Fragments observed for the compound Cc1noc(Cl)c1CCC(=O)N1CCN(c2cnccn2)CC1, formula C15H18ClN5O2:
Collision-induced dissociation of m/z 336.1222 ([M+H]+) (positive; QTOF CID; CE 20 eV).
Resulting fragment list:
Ion m/z,Abund,annotation
122.072,4,C6H8N3+
138.056,2,C7H8NO2+
148.088,3,
165.115,47,
231.126,2,
258.135,6,C13H16N5O+
272.151,34,C14H18N5O+
300.146,19,C15H18N5O2+
336.123,100,C15H19ClN5O2+
